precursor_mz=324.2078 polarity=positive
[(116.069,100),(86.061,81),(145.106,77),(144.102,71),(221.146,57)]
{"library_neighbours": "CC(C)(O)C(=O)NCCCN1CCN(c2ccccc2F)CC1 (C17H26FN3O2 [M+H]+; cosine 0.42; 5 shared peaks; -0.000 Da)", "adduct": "[M+H]+", "formula": "C17H26FN3O2", "groups": "amide, alcohol, tertiary amine, aniline nitrogen, benzene ring, piperazine, aryl fluoride", "smiles": "CCC(O)C(=O)NCCCN1CCN(c2ccccc2F)CC1", "instrument": "Bruker timsTOF Pro 2", "collision_energy": "40 eV", "ccs": "179.2"}
